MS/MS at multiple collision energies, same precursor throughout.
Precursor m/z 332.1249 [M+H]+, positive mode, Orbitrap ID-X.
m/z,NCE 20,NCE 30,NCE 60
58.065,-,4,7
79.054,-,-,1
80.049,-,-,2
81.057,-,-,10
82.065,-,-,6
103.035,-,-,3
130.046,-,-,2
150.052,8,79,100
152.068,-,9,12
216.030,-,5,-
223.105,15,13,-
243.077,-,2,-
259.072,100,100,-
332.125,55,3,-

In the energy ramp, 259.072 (C8H14F3N2O2S+) starts as the base peak and 150.052 (C6H7F3N+) ends as it.
{"fragments": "259.072 C8H14F3N2O2S+; 223.105 C9H14F3N2O+; 152.068 C6H9F3N+; 150.052 C6H7F3N+", "formula": "C11H20F3N3O3S", "smiles": "CCNC(=O)CN1CC(C(F)(F)F)C(S(=O)(=O)N(C)C)C1"}
